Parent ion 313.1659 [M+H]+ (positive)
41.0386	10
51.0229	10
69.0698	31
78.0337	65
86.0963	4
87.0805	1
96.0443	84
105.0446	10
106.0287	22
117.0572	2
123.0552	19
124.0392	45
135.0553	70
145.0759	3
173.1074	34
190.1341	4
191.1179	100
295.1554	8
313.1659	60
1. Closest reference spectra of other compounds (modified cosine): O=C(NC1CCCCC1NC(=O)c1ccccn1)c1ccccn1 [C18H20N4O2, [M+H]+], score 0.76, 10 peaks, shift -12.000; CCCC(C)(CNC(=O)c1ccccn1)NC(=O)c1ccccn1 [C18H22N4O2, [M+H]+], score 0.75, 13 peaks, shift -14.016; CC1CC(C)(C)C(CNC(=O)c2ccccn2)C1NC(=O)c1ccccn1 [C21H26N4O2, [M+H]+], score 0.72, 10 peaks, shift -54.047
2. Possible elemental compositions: C17H20N4O2 (0.0 ppm), C8H22FN8O2P (-0.4 ppm), C12H23F3N4S (-3.0 ppm), C14H21FN4O3 (-3.7 ppm); 17 CHNOPSFCl formulas within 5 ppm
3. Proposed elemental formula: C17H20N4O2
4. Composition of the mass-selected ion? C17H21N4O2+
5. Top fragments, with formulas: 191.1179 C11H15N2O+; 135.0553 C7H7N2O+; 96.0443 C5H6NO+
6. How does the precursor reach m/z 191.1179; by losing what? C6H6N2O
7. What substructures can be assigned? amide, pyridine
8. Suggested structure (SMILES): O=C(NCCCCCNC(=O)c1ccccn1)c1ccccn1
9. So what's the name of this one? N,N'-pentane-1,5-diyldipyridine-2-carboxamide
10. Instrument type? Orbitrap ID-X, MSn scans merged into one pseudo-MS2
11. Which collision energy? stepped or merged NCE 20/30/40/60
